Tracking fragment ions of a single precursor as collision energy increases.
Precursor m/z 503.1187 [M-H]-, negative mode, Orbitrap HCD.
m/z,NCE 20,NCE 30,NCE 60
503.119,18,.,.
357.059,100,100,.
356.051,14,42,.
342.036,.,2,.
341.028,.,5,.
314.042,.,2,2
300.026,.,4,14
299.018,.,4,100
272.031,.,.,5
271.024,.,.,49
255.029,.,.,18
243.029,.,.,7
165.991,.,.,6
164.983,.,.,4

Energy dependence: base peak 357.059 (C18H13O8-) at low CE -> 299.018 (C15H7O7-) at high CE.
Major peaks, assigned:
357.059 C18H13O8-, 356.051 C18H12O8-, 300.026 C15H8O7-, 299.018 C15H7O7-, 271.024 C14H7O6-
Elemental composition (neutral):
C24H24O12
Structure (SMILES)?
COc1cc(O)c2c(=O)c(OC3OC(C)C(O)C(O)C3O)c(-c3ccc(O)cc3)oc2c1OC(C)=O
